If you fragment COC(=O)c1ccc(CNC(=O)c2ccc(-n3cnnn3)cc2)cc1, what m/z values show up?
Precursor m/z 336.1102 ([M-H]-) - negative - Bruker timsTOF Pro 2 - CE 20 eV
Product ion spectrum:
+++ > 30 % at m/z 117.0461 308.1048 336.1108 190.0513.
++ 5–30 % at m/z 281.0936 131.0619 104.0508 116.0379 264.1138 144.0328 276.0764.
+ ≤ 5 % at m/z 118.0305 264.1211 135.0447.
Collision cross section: 188.6
